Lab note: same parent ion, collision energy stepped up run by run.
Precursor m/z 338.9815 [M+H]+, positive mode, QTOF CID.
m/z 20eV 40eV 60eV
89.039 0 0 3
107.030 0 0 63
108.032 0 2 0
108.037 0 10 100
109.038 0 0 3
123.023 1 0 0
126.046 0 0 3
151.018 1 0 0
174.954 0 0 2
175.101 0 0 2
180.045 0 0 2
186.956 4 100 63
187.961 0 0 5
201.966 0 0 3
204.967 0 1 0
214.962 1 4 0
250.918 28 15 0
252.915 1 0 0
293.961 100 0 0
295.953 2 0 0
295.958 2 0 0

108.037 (C7H5F+) becomes the base peak at high energy, while 293.961 (C9H10BrFNO2S+) holds that role at low energy.
FORMULA: C10H12BrFN2O3S
SMILES: Cc1cc(F)c(Br)cc1S(=O)(=O)NC(C)C(N)=O
